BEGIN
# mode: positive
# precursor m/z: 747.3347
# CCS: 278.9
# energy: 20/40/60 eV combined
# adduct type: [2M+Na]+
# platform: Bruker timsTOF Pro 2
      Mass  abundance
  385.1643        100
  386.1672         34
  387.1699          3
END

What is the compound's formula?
C21H22N4O2
Major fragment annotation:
385.1643 C21H22N4NaO2+
